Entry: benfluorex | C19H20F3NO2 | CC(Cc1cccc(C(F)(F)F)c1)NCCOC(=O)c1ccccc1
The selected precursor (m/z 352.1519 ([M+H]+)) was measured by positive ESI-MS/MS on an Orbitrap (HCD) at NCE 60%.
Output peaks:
mass/charge: 44.0496,77.0387,95.0492,105.0335,149.0599,159.0417
height: 21,2,12,78,22,100
annotation: C2H6N+,C6H5+,C6H7O+,C7H5O+,C9H9O2+,C8H6F3+
